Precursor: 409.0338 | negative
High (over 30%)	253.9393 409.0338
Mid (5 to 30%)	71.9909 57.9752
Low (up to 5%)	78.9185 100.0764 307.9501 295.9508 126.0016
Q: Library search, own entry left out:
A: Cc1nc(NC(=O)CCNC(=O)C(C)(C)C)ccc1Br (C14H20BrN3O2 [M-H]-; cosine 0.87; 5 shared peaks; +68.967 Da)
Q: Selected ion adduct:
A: [M-H]-
Q: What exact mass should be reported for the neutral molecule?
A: 410.0412
Q: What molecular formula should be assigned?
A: C16H19BrN4O2S
Q: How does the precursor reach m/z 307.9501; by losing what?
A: C5H11NO
Q: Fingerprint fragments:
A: 78.9185 = bromide
Q: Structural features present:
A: amide; pyridine; thiazole; aryl bromide
Q: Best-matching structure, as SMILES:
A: CC(C)(C)C(=O)NCCC(=O)Nc1nc(-c2ccc(Br)cn2)cs1
Q: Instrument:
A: Orbitrap ID-X
Q: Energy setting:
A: merged NCE 20/45/60
